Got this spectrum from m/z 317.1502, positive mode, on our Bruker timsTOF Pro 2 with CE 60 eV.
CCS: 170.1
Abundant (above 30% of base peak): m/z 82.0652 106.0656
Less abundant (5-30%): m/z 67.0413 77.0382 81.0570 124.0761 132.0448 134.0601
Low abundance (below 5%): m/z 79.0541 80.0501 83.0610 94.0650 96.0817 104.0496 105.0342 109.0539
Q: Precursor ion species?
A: [M+H]+
Q: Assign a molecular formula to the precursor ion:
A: C17H21N2O4+
Q: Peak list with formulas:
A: 134.0601 C8H8NO+; 124.0761 C7H10NO+; 106.0656 C7H8N+; 82.0652 C5H8N+; 77.0382 C6H5+
Q: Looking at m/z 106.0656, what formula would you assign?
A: C7H8N+
Q: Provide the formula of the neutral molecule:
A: C17H20N2O4
Q: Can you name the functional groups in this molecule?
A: carboxylic acid; amide; benzene ring
Q: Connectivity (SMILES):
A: Cc1noc(C)c1C(C)CC(=O)Nc1ccccc1CC(=O)O
Q: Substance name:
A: 2-{2-[3-(3,5-dimethyl-1,2-oxazol-4-yl)butanamido]phenyl}acetic acid
